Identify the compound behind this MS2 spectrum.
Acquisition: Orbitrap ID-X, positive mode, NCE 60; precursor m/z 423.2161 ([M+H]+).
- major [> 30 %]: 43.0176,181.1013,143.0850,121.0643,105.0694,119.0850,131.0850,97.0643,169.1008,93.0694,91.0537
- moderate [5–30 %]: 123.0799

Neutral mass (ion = [M+H]+): 423.2161 - 1.0073 = 422.2088 Da.
Searched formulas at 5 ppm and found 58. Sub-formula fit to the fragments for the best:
C24H32F2O2S -0.7 ppm, 100%
C27H31FOS +2.0 ppm, 100%
C19H27FN6O4 +2.5 ppm, 100%
C17H29F3N6OS +3.0 ppm, 94%
C23H31FO6 -3.9 ppm, 100%
Fragment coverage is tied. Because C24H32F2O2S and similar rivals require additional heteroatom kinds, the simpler C23H31FO6 is chosen (-3.9 ppm; RDBE 8).
Which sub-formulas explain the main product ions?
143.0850 C11H11+, loss of C12H21FO6
131.0850 C10H11+, loss of C13H21FO6
121.0643 C8H9O+, loss of C15H23FO5
119.0850 C9H11+, loss of C14H21FO6
105.0694 C8H9+, loss of C15H23FO6
97.0643 C6H9O+, loss of C17H23FO5
43.0176 C2H3O+, loss of C21H29FO5
Class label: Pregnane steroids
These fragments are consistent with Fludrocortisone acetate, C23H31FO6 (CC(=O)OCC(=O)C1(O)CCC2C3CCC4=CC(=O)CCC4(C)C3(F)C(O)CC21C).
